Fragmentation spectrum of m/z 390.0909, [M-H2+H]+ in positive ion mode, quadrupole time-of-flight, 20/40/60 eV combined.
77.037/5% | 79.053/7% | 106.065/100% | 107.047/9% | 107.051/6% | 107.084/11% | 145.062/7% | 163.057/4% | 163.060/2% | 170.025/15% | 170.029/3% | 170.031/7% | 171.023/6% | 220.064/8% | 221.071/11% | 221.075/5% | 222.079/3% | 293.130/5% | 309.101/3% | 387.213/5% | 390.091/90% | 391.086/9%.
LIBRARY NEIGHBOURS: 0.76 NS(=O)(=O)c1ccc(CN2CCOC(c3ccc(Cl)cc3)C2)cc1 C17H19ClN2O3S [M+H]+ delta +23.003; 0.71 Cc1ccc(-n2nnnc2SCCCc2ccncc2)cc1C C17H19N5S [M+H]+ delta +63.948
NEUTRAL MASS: 391.1002
CANDIDATE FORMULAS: C10H22FN5O6S2 (-0.7 ppm), C17H20ClF2NO5 (-1.4 ppm), C18H18FN3O4S (-2.4 ppm), C18H18ClF4NO2 (+7.8 ppm); 153 CHNOPSFCl formulas within 10 ppm
FORMULA: C18H18FN3O4S
SMILES: CC12CC(NC(=O)N1Cc1ccc(S(N)(=O)=O)cc1)c1cc(F)ccc1O2
